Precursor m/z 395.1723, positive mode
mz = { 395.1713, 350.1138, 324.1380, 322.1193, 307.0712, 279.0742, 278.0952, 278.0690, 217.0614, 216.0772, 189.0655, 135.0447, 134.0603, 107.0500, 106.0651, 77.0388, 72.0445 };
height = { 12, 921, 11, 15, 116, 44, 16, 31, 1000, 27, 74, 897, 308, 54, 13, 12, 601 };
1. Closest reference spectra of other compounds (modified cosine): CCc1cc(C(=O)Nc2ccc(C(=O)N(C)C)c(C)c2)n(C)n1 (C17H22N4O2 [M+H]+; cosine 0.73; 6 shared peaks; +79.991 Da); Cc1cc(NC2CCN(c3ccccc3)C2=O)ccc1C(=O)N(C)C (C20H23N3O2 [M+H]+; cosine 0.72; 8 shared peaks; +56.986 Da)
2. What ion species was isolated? [M+H]+
3. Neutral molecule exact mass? 394.1641
4. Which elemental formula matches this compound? C21H22N4O4
5. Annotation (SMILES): CCn1c(=O)[nH]c2cc(C(=O)Nc3ccc(C(=O)N(C)C)c(C)c3)ccc2c1=O
6. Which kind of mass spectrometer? Bruker timsTOF Pro 2
7. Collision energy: 40 eV
8. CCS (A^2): 209.8
